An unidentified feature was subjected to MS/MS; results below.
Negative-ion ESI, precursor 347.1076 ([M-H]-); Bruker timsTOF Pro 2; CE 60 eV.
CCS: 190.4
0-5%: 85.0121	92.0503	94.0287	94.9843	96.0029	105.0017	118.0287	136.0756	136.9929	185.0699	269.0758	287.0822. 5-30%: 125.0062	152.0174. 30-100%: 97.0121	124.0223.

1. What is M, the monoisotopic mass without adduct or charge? 348.1144
2. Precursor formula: C17H19N2O4S-
3. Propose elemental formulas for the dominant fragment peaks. 152.0174 C7H6NOS-, 125.0062 C6H5OS-, 124.0223 C6H6NS-, 97.0121 C5H5S-
4. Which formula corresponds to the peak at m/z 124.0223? C6H6NS-
5. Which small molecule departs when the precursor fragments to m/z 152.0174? C10H13NO3
6. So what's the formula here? C17H20N2O4S
7. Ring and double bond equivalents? 9
8. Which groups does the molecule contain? ester; amide; methoxy; pyridine; thiophene
9. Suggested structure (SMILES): CCc1cc(NC(=O)c2ccc(C(C)C)[nH]c2=O)sc1C(=O)OC
